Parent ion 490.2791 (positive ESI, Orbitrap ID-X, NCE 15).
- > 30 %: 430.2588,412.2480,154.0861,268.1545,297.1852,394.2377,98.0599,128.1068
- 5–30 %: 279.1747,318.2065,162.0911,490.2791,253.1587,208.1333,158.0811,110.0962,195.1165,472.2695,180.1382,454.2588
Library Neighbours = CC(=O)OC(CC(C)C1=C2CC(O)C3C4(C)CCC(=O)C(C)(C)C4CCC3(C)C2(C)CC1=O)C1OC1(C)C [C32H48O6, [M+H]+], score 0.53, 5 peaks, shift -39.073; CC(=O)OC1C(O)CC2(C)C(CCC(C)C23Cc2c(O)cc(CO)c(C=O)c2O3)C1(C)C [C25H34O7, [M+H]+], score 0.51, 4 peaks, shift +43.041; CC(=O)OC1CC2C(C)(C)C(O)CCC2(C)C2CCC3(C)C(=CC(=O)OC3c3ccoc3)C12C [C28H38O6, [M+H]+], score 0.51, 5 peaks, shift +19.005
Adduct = [M+H-H2O]+
Neutral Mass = 507.2832
Formula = C27H41NO8
Neutral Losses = C2H4O2 (acetic acid) to 430.2588
Np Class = Fatty acids > Fatty amides
Smiles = C1C(C)(O)OC(C=CC(C)=CCC2OC(C)C(NC(=O)C=CC(C)OC(C)=O)CC2C)C(O)C12CO2
